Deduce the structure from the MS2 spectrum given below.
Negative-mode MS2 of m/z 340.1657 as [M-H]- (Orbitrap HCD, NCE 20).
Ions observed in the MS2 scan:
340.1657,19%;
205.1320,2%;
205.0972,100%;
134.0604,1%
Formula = C19H23N3O3
Smiles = O=C(Cn1c(C)nc(C(C)(C)C)cc1=O)Nc1cccc(C(C)=O)c1
